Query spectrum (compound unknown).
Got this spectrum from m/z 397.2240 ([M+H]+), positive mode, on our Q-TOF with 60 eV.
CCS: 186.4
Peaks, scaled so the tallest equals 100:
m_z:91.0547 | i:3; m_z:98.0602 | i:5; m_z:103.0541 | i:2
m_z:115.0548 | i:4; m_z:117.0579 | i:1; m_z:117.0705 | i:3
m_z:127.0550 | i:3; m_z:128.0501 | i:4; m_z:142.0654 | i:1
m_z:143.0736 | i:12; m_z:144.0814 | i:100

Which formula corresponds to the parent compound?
C22H28N4O3
Key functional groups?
amide, lactam, benzene ring, indole
SMILES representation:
O=C(Cn1cc(C)c2ccccc21)N(CCNC(=O)C1CCC(=O)N1C)C1CC1
